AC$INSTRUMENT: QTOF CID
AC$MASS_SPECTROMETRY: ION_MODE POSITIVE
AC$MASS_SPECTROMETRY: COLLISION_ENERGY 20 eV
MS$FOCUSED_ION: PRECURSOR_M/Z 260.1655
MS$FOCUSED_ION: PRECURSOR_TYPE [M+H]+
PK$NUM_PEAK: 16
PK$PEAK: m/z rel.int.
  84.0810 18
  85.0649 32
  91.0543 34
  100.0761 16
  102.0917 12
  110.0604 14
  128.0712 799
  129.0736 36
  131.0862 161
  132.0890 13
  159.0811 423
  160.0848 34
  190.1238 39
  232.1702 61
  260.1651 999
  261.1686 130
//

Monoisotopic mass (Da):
259.1572
Elemental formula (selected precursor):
C16H22NO2+
Which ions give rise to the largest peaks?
232.1702 C15H22NO+, 190.1238 C12H16NO+, 159.0811 C11H11O+, 131.0862 C10H11+, 128.0712 C6H10NO2+
m/z 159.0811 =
C11H11O+
Losses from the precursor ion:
CO (carbon monoxide) to 232.1702
Diagnostic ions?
91.0543 = benzyl/tropylium
Proposed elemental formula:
C16H21NO2
RDB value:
7
Identify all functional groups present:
amide; alcohol; benzene ring; pyrrolidine
Suggested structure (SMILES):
c1(CC2(C(=O)N3CCC(CO)C3)CC2)ccccc1
